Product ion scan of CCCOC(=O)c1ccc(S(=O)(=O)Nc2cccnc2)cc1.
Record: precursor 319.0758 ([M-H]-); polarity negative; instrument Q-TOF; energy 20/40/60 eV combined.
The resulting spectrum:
> m/z 93.0461: 9 C5H5N2-
> m/z 167.0619: 13
> m/z 168.0693: 37
> m/z 169.0772: 21
> m/z 213.0672: 4
> m/z 255.1137: 15
> m/z 277.0294: 9 C12H9N2O4S-
> m/z 319.0760: 100 C15H15N2O4S-
CCS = 178.7
